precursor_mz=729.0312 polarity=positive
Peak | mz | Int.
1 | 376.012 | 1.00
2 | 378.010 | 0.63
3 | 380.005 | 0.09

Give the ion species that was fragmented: [2M+Na]+. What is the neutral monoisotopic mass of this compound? 353.0222. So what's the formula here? C16H13Cl2NO4. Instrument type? Bruker timsTOF Pro 2. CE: stepped 20/40/60 eV. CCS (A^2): 244.8.
